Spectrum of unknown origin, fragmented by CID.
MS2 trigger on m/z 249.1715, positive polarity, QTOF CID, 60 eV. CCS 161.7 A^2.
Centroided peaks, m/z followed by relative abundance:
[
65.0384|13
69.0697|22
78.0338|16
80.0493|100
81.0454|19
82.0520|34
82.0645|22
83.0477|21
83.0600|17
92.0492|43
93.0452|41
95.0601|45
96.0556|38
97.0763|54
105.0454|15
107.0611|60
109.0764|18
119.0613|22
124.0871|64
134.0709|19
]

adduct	[M+H]+
formula	C13H20N4O
smiles	CC1CC(C(=O)Nc2cn[nH]c2C2CCNC2)C1
